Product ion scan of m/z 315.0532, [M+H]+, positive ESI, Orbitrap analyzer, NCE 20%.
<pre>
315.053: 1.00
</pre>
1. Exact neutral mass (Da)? 314.0458
2. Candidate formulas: C16H11ClN2O3 (+0.3 ppm), C11H8F2N4O5 (-1.1 ppm), C11H12Cl2N6O (+3.1 ppm); 39 CHNOPSFCl formulas within 5 ppm
3. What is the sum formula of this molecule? C16H11ClN2O3
4. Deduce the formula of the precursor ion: C16H12ClN2O3+
